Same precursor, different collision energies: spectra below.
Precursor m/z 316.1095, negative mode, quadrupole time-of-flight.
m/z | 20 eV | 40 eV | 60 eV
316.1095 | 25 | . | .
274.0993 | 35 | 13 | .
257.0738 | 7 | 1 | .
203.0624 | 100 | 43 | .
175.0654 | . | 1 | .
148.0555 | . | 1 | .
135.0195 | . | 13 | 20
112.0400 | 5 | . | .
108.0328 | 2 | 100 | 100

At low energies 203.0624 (C11H8FN2O-) dominates the spectrum; 108.0328 (C5H4N2O-) does so at high energies.
adduct: [M-H]-
fragments: 274.0993 C14H13FN3O2-; 203.0624 C11H8FN2O-; 135.0195 C6H3N2O2-; 108.0328 C5H4N2O-
formula: C16H16FN3O3
smiles: CC(=O)NC(C)C(=O)Nc1ccc(Oc2ccc(F)cc2)cn1
